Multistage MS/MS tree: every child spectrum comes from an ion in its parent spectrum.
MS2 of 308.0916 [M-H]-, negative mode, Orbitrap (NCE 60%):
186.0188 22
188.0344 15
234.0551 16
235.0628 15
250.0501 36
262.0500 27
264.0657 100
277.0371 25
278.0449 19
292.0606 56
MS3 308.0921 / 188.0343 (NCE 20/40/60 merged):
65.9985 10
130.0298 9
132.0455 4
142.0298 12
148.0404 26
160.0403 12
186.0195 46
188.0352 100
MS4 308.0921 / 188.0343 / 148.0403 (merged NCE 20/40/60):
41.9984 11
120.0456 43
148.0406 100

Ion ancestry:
C18H14NO4-, minus C8H8O gives C10H6NO3-, minus C2O gives C8H6NO2-
Molecular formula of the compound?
C18H15NO4
Connectivity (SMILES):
COc1cc(OC)c2c(=O)c(C(=O)c3ccccc3)c[nH]c2c1
Title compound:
3-benzoyl-5,7-dimethoxyquinolin-4-ol
